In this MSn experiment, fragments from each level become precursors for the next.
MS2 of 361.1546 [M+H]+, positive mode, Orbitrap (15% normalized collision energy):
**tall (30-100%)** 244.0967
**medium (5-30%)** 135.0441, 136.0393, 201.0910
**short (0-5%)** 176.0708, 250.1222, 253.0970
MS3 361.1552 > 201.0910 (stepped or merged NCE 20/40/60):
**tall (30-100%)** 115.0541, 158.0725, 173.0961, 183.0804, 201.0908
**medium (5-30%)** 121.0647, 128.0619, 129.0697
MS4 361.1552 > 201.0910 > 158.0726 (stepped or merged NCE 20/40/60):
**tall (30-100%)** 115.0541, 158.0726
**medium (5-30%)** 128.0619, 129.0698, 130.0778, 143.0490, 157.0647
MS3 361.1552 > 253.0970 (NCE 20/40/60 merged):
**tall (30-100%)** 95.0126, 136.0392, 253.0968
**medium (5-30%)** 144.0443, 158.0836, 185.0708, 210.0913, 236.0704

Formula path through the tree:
C22H21N2O3+ -(C7H8O)-> C15H13N2O2+
Formula: C22H20N2O3
Smiles: O=C(NCC(c1ccc(OC)cc1)c1c[nH]c2ccccc12)c1ccco1
